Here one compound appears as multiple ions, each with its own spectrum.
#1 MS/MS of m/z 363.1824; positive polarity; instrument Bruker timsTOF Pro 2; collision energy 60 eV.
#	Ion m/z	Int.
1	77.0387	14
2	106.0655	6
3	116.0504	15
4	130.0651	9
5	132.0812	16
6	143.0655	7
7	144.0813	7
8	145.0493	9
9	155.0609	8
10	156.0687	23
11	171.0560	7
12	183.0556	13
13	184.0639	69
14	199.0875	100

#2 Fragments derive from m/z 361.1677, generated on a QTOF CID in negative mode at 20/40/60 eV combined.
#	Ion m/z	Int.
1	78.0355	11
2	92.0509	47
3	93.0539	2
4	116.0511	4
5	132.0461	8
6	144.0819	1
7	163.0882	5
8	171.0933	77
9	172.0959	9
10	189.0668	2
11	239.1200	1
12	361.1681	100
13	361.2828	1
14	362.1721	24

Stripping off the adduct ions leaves 362.1751 from 363.1824 as [M+H]+, 362.1750 from 361.1677 as [M-H]-.
{"formula": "C21H22N4O2", "fragments": "from the [M-H]- precursor, 171.0933 C11H11N2-; 163.0882 C9H11N2O-; 132.0461 C8H6NO-; 92.0509 C6H6N-; 78.0355 C5H4N-", "smiles": "CCc1c(C(=O)Nc2ccc(CC(=O)NC)cc2)cnn1-c1ccccc1"}
